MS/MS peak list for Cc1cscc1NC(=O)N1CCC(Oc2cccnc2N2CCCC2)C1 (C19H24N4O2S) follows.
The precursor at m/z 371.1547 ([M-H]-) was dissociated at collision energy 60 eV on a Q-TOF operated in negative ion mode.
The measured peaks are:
{"mass": [108.034, 109.039, 109.044, 119.025, 163.088],
 "intensity": [0.08, 0.09, 0.09, 0.14, 1.00],
 "assignment": ["C5H4N2O-", "C5H5N2O-", "", "C6H3N2O-", "C9H11N2O-"]}
Collision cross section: 187.1
